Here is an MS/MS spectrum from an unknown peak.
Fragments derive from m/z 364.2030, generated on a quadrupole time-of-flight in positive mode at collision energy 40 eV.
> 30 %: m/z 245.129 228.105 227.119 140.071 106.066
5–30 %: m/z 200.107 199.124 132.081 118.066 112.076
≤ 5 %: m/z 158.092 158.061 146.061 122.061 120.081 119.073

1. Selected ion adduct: [M+H]+
2. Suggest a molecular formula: C22H25N3O2
3. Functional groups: amide, lactam, aniline nitrogen, benzene ring
4. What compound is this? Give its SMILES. CC1CC(C(=O)Nc2ccccc2CN2CCc3ccccc32)CC(=O)N1
